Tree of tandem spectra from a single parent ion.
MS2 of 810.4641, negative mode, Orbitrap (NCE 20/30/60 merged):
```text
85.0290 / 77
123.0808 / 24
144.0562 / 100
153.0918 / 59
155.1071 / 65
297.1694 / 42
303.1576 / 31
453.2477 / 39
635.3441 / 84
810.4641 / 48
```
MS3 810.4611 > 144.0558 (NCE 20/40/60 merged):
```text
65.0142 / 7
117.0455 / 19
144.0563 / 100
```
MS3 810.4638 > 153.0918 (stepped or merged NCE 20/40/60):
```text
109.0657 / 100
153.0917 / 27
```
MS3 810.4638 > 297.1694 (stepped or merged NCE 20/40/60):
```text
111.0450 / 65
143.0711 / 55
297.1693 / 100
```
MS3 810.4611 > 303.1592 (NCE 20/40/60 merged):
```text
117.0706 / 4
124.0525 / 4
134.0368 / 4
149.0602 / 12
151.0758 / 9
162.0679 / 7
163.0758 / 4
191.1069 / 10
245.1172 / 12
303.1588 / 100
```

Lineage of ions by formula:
C43H64N5O10- -(C35H58N2O10)-> C8H6N3-
Name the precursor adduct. [M-H]-
Top-ranked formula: C43H65N5O10
Name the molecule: Telithromycin
Structure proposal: CCC1OC(=O)C(C)C(=O)C(C)C(OC2OC(C)CC(N(C)C)C2O)C(C)(OC)CC(C)C(=O)C(C)C2N(CCCCn3cnc(-c4cccnc4)c3)C(=O)OC12C
